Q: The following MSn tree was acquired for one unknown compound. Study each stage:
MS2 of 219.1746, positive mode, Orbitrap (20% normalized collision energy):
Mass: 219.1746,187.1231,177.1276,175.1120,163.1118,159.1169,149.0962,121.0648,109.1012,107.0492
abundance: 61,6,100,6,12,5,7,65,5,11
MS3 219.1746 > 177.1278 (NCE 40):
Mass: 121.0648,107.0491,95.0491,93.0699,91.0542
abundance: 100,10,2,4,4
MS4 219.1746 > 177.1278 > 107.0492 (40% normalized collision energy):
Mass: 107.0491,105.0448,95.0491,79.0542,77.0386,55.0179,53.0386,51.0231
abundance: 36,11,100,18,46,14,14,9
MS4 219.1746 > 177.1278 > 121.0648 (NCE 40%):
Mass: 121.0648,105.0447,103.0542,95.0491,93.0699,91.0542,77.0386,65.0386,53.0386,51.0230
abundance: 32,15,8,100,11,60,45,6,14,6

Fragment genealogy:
C15H23O+ -(C3H6)-> C12H17O+ -(C5H10)-> C7H7O+
C15H23O+ -(C3H6)-> C12H17O+ -(C4H8)-> C8H9O+
{"adduct": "[M+H]+", "formula": "C15H22O", "smiles": "CC1CCCC2=CC(=O)C3C(C3(C)C)C21C", "name": "Aristolone"}
